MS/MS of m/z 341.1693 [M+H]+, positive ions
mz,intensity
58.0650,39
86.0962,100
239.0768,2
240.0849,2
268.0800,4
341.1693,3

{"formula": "C20H24N2OS", "fragments": "268.0800 C16H14NOS+, 86.0962 C5H12N+, 58.0650 C3H8N+", "class": "Phenothiazines", "smiles": "CCC(=O)c1ccc2c(c1)N(CCCN(C)C)c1ccccc1S2", "name": "Propionylpromazine", "instrument": "Orbitrap ID-X", "collision_energy": "NCE 30%"}
